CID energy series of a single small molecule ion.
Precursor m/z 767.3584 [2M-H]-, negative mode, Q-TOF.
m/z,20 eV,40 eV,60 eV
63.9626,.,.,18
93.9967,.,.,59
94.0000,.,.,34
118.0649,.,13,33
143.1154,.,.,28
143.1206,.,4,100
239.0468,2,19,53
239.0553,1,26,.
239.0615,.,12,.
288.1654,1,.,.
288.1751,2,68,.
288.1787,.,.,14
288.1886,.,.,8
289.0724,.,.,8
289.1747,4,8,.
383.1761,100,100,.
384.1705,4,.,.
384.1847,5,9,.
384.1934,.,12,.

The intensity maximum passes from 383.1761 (C17H27N4O4S-) at low energy to 143.1206 (C7H15N2O-) at high energy.
fragments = 383.1761 C17H27N4O4S-; 143.1206 C7H15N2O-; 118.0649 C8H8N-; 93.9967 CH4NO2S-; 63.9626 O2S-
formula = C17H28N4O4S
smiles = CNS(=O)(=O)Cc1ccc(CNC(=O)N(C)CC(=O)NC(C)(C)C)cc1
